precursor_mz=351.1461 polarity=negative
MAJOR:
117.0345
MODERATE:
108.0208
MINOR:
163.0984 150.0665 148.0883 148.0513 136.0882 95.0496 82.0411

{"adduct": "[M-H]-", "formula": "C19H20N4O3", "precursor_ion": "C19H19N4O3-", "fragments": "148.0513 C7H6N3O-; 117.0345 C8H5O-; 108.0208 C4H2N3O-", "smiles": "CC(=O)Nc1c[nH]nc1C1CCCN(C(=O)c2cc3ccccc3o2)C1", "instrument": "Bruker timsTOF Pro 2", "collision_energy": "60 eV", "ccs": "185.1"}
